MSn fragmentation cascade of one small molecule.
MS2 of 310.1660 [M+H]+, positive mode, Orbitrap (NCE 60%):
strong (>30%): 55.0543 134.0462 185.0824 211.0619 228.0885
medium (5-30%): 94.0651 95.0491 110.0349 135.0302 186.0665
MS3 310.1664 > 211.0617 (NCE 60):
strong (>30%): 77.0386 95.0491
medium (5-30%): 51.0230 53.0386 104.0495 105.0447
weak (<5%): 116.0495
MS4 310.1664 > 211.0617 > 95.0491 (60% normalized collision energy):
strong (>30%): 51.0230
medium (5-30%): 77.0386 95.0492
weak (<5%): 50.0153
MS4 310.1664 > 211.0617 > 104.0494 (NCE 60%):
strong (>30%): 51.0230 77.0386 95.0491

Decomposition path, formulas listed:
C17H20N5O+ -(C6H13N)-> C11H7N4O+ -(C5N4)-> C6H7O+
Formula: C17H19N5O
Smiles: c1ccc(Oc2nc(NC3CCCCC3)c3[nH]cnc3n2)cc1
